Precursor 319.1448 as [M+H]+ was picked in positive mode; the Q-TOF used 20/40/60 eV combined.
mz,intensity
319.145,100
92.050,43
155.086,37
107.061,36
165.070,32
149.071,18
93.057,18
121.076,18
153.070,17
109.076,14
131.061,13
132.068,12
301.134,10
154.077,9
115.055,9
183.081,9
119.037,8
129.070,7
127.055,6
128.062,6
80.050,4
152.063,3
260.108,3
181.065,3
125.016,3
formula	C20H18N2O2
fragments	155.086 C12H11+; 107.061 C6H7N2+; 92.050 C6H6N+
name	2-{[1,1'-biphenyl]-2-yloxy}-N-[(pyridin-2-yl)methyl]acetamide
smiles	O=C(COc1ccccc1-c1ccccc1)NCc1ccccn1
